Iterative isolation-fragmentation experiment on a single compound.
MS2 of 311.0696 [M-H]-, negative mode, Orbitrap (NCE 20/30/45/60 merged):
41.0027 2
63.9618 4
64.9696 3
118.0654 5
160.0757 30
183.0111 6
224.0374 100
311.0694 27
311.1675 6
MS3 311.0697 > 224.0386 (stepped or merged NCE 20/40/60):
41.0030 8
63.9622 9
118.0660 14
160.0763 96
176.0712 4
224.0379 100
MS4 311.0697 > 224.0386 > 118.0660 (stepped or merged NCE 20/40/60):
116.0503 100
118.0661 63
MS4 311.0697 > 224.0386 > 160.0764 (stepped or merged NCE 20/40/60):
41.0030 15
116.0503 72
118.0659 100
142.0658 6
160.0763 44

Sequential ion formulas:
C13H15N2O5S- -(C3H5NO2)-> C10H10NO3S- -(C2H2O3S)-> C8H8N-
C13H15N2O5S- -(C3H5NO2)-> C10H10NO3S- -(O2S)-> C10H10NO-
Top-ranked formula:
C13H16N2O5S
Q: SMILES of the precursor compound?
c1c(S(=O)(=O)N(C)CC(=O)O)ccc2c1N(C(C)=O)CC2
